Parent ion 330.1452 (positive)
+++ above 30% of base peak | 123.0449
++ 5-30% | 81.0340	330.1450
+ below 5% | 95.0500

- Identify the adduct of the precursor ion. [M+H]+
- Candidate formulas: C17H25ClFNS (-0.3 ppm), C17H19N3O4 (+1.1 ppm), C10H25ClN5O3P (-1.3 ppm), C11H20N7O3P (+4.3 ppm); 48 CHNOPSFCl formulas within 10 ppm
- Write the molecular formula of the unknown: C17H19N3O4
- Elucidated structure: Cc1cc(C(=O)N2CCN(C(=O)c3ncccc3O)CC2)c(C)o1
- Instrument: Bruker timsTOF Pro 2
- Energy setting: 20/40/60 eV combined
- CCS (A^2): 173.2
